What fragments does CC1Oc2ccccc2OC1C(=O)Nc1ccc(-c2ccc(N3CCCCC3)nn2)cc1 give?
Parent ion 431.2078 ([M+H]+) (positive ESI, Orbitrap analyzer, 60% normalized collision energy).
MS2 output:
intense (over 30%): 323.187. moderate (5 to 30%): 172.087 240.113 255.160 256.144. faint (up to 5%): 84.081 173.071 431.207.
